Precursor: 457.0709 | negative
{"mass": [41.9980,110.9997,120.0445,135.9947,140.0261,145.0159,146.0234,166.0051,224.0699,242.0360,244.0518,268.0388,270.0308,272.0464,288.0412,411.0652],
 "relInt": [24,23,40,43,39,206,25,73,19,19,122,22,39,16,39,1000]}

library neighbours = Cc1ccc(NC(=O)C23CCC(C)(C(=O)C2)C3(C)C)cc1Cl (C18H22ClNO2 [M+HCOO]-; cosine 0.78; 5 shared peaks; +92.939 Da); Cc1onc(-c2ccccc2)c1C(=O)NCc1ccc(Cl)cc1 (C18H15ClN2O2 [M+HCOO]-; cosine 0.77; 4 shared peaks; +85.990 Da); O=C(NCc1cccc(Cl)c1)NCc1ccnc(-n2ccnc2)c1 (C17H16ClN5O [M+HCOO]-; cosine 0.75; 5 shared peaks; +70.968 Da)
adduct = [M+HCOO]-
neutral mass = 412.0745
candidate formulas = C13H26Cl2O8S (+0.4 ppm), C21H12N6O2S (-3.8 ppm), C22H18Cl2N2O2 (-4.5 ppm); 136 CHNOPSFCl formulas within 5 ppm
formula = C22H18Cl2N2O2
fragments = 411.0652 C22H17Cl2N2O2-, 166.0051 C8H5ClNO-, 120.0445 C7H6NO-
diagnostic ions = 41.9980 = cyanate
smiles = O=C(NCc1ccc(Cl)cc1)c1ccccc1C(=O)NCc1ccc(Cl)cc1
instrument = Orbitrap ID-X, MSn scans merged into one pseudo-MS2
collision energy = merged NCE 15/20/40/60
